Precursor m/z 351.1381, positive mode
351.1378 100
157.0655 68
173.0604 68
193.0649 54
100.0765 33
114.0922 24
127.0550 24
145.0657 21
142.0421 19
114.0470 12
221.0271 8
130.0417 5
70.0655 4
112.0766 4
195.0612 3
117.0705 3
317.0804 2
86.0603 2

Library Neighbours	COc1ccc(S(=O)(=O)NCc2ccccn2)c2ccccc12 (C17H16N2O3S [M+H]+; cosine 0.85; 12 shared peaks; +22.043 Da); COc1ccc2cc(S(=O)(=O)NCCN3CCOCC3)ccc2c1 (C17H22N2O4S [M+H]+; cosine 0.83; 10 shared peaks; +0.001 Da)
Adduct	[M+H]+
Neutral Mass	350.1300
Formula	C17H22N2O4S
Rdbe	8
Smiles	COc1ccc(S(=O)(=O)NCCN2CCOCC2)c2ccccc12
Instrument	Bruker timsTOF Pro 2
Collision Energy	20/40/60 eV combined
Ccs	180.7
